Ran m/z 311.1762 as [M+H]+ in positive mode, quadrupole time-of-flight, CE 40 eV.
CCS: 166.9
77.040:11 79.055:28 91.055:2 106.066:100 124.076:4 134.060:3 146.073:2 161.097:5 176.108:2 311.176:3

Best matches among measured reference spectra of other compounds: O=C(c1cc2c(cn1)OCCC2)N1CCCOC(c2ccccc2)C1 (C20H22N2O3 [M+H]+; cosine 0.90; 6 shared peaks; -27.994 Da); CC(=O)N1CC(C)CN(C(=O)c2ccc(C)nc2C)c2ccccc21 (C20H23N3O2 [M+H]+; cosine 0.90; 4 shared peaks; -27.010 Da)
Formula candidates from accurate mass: C12H22N8S (+0.4 ppm), C16H23FN2O3 (-1.1 ppm), C19H22N2O2 (+2.6 ppm), C13H27ClN2O4 (+9.6 ppm); 25 CHNOPSFCl formulas within 10 ppm
Q: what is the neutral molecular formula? C19H22N2O2
Substructures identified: amide; methoxy; benzene ring; pyridine
Proposed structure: C1Cc2ccc(OC)cc2CCN1C(=O)c1cccc(CC)n1
